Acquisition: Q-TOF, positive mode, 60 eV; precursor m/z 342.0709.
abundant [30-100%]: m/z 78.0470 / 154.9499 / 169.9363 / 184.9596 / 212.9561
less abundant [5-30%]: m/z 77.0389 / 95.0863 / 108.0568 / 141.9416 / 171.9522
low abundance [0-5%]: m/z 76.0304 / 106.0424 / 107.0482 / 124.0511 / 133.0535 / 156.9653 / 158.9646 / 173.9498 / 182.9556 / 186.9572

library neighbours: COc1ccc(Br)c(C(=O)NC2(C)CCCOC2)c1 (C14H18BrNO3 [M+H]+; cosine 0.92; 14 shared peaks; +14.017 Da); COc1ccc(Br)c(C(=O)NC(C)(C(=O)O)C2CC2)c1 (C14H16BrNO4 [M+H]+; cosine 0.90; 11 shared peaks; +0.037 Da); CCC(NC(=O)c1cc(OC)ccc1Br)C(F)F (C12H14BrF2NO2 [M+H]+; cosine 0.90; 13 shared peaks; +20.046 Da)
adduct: [M+H]+
formula: C15H20BrNO3
precursor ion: C15H21BrNO3+
smiles: COc1ccc(Br)c(C(=O)NCC2CCCCC2O)c1
